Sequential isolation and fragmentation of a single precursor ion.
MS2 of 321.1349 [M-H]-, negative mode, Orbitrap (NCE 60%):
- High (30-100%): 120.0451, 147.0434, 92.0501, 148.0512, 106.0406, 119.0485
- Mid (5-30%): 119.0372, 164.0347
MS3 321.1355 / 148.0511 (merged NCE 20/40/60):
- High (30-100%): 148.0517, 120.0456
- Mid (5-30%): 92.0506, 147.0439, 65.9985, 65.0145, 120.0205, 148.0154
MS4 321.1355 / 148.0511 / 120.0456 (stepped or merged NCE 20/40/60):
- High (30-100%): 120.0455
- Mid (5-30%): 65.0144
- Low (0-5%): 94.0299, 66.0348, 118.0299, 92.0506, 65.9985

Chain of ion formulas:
C18H17N4O2-, minus C11H11NO gives C7H6N3O-, minus N2 gives C7H6NO-
Q: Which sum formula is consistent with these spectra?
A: C18H18N4O2
Q: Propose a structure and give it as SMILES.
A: Cc1cc2[nH]c(=O)c(C(=O)N3CCC(c4ccccc4)C3)cn2n1
